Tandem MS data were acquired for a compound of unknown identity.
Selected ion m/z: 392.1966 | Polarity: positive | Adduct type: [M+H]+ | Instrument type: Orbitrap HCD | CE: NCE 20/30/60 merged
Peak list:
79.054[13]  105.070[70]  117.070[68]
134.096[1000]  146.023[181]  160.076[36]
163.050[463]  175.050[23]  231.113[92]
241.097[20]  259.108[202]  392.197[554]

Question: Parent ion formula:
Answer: C23H26N3O3+
Question: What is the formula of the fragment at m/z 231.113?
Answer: C13H15N2O2+
Question: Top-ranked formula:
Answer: C23H25N3O3
Question: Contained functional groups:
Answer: amide, benzene ring, pyrimidine
Question: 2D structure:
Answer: O=c1[nH]c2ccccc2c(=O)n1CCCCCC(=O)N1CCc2ccccc2C1
